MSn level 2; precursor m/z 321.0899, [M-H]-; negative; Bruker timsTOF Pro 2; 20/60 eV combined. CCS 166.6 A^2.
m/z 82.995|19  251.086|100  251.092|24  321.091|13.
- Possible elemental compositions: C12H20Cl2N4O2 (+2.6 ppm), C13H17F3N2O2S (+2.8 ppm), C15H18ClF3O2 (+7.6 ppm), C15H16ClFN4O (-7.7 ppm); 71 CHNOPSFCl formulas within 10 ppm
- Neutral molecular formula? C13H17F3N2O2S
- Which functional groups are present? amide; alcohol; tertiary amine; piperidine; thiophene; trifluoromethyl
- Chemical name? N-[1-(3,3,3-trifluoro-2-hydroxypropyl)piperidin-4-yl]thiophene-3-carboxamide
- Structure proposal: O=C(NC1CCN(CC(O)C(F)(F)F)CC1)c1ccsc1
